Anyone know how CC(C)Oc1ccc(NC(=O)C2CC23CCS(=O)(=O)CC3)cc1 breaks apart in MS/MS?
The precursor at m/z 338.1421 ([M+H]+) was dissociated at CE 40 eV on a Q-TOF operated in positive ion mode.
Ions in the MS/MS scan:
over 30% at m/z 93.071	91.055.
5 to 30% at m/z 77.039	152.108	110.061.
up to 5% at m/z 159.049	151.022.
Collision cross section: 186.4
